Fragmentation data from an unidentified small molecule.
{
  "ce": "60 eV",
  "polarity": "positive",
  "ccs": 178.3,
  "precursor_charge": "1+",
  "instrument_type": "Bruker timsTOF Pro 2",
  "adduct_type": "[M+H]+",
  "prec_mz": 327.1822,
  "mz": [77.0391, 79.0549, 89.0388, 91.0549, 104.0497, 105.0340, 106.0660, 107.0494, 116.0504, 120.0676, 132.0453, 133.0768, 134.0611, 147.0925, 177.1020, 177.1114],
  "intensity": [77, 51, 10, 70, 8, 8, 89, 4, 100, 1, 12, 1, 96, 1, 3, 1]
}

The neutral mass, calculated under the [M+H]+ assumption, is 327.1822 - 1.0073 = 326.1749 Da.
My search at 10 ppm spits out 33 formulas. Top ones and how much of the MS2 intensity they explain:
C11H22N10S -0.1 ppm, 100%
C18H22N4O2 +2.0 ppm, 100%
C13H23ClN8 +4.6 ppm, 100%
C13H20F2N8 -9.1 ppm, 100%
Spectrum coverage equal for C18H22N4O2 and C11H22N10S. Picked C18H22N4O2, +2.0 ppm, RDBE 10.
Interpreting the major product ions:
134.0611 C8H8NO+, loss of C10H15N3O
132.0453 C8H6NO+, loss of C10H17N3O
116.0504 C8H6N+, loss of C10H17N3O2
106.0660 C7H8N+, loss of C11H15N3O2
91.0549 C7H7+, loss of C11H16N4O2
79.0549 C6H7+, loss of C12H16N4O2
77.0391 C6H5+, loss of C12H18N4O2; phenyl
Verdict: O=C(NCc1cccc(N2CCOCC2)n1)c1ccccc1NC (formula C18H22N4O2).
